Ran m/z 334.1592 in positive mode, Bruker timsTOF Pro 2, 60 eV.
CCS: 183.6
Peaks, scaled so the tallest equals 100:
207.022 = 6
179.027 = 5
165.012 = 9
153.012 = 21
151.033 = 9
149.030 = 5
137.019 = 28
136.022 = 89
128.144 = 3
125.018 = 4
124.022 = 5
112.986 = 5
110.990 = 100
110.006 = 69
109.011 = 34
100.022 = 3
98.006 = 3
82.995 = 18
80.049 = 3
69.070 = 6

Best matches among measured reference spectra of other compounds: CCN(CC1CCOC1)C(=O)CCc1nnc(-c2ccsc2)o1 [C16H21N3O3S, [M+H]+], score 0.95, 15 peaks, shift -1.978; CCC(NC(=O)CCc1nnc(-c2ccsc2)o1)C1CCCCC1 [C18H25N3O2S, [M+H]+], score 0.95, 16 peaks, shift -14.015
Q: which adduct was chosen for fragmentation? [M+H]+
Candidate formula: C17H23N3O2S
Which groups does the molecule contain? amide; piperidine; thiophene
Deduced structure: CC(C)C1CCCCN1C(=O)CCc1nnc(-c2ccsc2)o1
